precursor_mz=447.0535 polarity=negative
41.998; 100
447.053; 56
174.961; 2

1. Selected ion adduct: [M-H]-
2. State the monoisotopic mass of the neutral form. 448.0608
3. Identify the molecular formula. C19H17ClN4O5S
4. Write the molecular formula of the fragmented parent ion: C19H16ClN4O5S-
5. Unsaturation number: 13
6. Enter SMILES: CCN1C(=O)COc2ccc(-c3noc(CNS(=O)(=O)c4ccc(Cl)cc4)n3)cc21
7. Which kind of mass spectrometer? Orbitrap ID-X
8. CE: stepped or merged NCE 20/30/60
